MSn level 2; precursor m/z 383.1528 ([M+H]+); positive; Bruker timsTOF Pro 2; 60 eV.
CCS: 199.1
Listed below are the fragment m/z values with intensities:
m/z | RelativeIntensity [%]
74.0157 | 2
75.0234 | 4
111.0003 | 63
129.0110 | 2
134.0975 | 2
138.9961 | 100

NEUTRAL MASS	382.1448
CANDIDATE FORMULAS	C9H22ClF3N8O3 (-0.1 ppm), C12H18N10O5 (-1.7 ppm), C22H23ClN2O2 (+1.9 ppm), C25H19FN2O (-6.9 ppm), C15H22N6O4S (+8.4 ppm); 111 CHNOPSFCl formulas within 10 ppm
FORMULA	C22H23ClN2O2
FRAGMENTS	138.9961 C7H4ClO+, 111.0003 C6H4Cl+, 75.0234 C6H3+
GROUPS	amide, benzene ring, piperidine, aryl chloride
SMILES	O=C(Nc1ccc2c(c1)CCC2)C1CCN(C(=O)c2ccc(Cl)cc2)CC1
